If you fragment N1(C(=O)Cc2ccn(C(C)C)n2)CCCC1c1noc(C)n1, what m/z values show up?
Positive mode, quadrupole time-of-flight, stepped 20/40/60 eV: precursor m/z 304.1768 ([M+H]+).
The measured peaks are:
Strong (over 30%) at m/z 70.0656 [C4H8N+], 81.0452 [C4H5N2+], 123.0923 [C7H11N2+], 151.0873 [C8H11N2O+], 154.0981 [C7H12N3O+], 304.1778 [C15H22N5O2+].
Medium (5 to 30%) at m/z 109.0400 [C5H5N2O+].
Weak (up to 5%) at m/z 112.0874 [C5H10N3+].
CCS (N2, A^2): 173.9
